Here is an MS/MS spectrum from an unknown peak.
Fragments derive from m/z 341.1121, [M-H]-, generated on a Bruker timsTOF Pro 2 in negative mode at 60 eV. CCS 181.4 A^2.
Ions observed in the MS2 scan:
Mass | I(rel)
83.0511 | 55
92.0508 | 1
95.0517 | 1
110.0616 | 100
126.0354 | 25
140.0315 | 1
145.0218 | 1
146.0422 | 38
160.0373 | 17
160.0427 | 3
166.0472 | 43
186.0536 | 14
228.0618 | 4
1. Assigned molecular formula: C16H17F3N2O3
2. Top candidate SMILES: O=C(O)C1(C(=O)N2CCN(c3ccc(C(F)(F)F)cc3)CC2)CC1
